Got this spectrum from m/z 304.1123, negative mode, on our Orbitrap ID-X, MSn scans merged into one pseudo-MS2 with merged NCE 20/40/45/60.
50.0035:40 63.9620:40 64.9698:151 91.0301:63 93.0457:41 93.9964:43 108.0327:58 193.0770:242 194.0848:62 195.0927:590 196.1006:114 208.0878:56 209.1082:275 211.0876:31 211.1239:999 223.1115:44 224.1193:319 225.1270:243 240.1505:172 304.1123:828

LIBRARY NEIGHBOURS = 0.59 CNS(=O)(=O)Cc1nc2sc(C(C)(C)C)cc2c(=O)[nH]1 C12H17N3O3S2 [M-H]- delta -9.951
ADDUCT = [M-H]-
FORMULA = C15H19N3O2S
FRAGMENTS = 211.1239 C14H15N2-; 209.1082 C14H13N2-; 195.0927 C13H11N2-; 193.0770 C13H9N2-; 64.9698 HO2S-
SMILES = CNS(=O)(=O)c1cccnc1Nc1cccc(C(C)C)c1
